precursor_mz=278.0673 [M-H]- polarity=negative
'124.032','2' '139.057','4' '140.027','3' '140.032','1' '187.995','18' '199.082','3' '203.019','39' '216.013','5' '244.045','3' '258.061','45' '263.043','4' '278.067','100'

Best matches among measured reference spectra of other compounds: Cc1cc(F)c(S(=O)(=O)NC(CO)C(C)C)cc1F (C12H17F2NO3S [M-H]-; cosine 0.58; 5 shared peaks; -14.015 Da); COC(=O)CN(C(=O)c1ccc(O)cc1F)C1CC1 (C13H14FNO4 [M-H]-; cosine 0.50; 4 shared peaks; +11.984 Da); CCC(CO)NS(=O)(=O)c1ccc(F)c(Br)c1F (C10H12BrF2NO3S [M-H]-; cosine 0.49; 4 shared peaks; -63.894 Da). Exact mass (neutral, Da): 279.0741. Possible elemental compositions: C11H13ClF3N3 (-1.6 ppm), C11H15F2NO3S (+1.8 ppm), C8H14ClN5O4 (+4.1 ppm), C8H14ClF4N3O (-5.6 ppm), C9H12F3N5S (-7.1 ppm); 27 CHNOPSFCl formulas within 10 ppm. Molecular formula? C11H15F2NO3S. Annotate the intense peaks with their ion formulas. 263.043 C10H11F2NO3S-; 258.061 C11H13FNO3S-; 216.013 C8H7FNO3S-; 203.019 C8H8FO3S-; 187.995 C7H5FO3S-. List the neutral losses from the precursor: CH3 (a methyl radical) to 263.043, FH (hydrogen fluoride) to 258.061. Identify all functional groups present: methoxy; sulfonamide; benzene ring; aryl fluoride. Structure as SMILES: COc1ccc(S(=O)(=O)NCCCF)c(C)c1F. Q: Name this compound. 3-fluoro-N-(3-fluoropropyl)-4-methoxy-2-methylbenzene-1-sulfonamide. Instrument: Bruker timsTOF Pro 2. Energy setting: 20 eV. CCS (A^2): 158.2.
